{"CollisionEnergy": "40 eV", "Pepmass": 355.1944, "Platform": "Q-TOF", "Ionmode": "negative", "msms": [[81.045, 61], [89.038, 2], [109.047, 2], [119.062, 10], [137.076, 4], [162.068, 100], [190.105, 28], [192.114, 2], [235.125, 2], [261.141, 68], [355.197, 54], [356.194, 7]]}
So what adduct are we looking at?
[M-H]-
Ion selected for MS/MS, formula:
C20H24FN4O-
Note: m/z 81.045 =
C4H5N2-
Assign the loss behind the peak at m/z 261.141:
C5H6N2
Which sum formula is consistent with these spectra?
C20H25FN4O
Elucidated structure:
Cc1cc(F)ccc1C1CCN(C(=O)NC2CCc3[nH]cnc3C2)CC1
